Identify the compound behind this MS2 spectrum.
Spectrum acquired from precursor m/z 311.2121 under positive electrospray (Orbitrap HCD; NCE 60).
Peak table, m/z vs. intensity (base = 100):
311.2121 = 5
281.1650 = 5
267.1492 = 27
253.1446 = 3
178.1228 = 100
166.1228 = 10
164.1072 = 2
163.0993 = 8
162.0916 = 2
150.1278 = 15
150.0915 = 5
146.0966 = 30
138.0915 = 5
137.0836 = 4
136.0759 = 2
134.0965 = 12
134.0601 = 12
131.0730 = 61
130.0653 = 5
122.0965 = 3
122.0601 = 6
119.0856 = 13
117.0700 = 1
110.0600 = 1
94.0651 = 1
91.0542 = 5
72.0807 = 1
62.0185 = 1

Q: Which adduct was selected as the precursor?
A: [M+H]+
Q: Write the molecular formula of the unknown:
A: C20H26N2O
Q: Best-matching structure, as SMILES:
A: CCN(CC)c1ccc(C=Nc2c(C)cc(C)cc2C)c(O)c1
